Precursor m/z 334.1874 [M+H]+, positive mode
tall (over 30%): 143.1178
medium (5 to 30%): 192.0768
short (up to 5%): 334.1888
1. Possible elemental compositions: C16H23N5O3 (+0.1 ppm), C8H25ClFN9O2 (-0.8 ppm), C12H27F3N3O2P (+2.5 ppm), C11H23F4N5O2 (+4.0 ppm), C15H27NO7 (+4.1 ppm); 13 CHNOPSFCl formulas within 5 ppm
2. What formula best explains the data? C16H23N5O3
3. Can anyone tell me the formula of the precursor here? C16H24N5O3+
4. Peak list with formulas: 192.0768 C9H10N3O2+, 143.1178 C7H15N2O+
5. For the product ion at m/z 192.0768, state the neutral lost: C7H14N2O
6. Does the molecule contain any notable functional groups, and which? amide, lactam, urea, pyridine
7. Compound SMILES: CCN1CCCC(NC(=O)Nc2ccc(C(=O)N(C)C)cn2)C1=O
8. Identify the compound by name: 6-{[(1-ethyl-2-oxopiperidin-3-yl)carbamoyl]amino}-N,N-dimethylpyridine-3-carboxamide
9. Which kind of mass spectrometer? Orbitrap ID-X
10. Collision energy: NCE 15%
